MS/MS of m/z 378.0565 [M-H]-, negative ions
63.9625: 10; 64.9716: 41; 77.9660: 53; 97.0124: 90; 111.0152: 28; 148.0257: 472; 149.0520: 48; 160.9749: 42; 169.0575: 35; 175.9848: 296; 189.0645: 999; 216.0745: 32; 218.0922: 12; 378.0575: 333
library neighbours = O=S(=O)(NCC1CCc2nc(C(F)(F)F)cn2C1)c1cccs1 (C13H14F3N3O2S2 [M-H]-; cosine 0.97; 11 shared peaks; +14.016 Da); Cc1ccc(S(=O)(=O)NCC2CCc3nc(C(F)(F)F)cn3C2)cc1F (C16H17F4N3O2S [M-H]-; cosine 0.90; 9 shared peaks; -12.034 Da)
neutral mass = 379.0636
candidate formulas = C14H16F3N3O2S2 (+0.5 ppm), C10H14ClN7O7 (-1.4 ppm), C10H15FN7O4PS (+2.6 ppm), C17H13N7S2 (-9.5 ppm); 154 CHNOPSFCl formulas within 10 ppm
formula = C14H16F3N3O2S2
smiles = Cc1ccc(S(=O)(=O)NCC2CCc3nc(C(F)(F)F)cn3C2)s1
instrument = Bruker timsTOF Pro 2
collision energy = 40 eV
ccs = 185.6
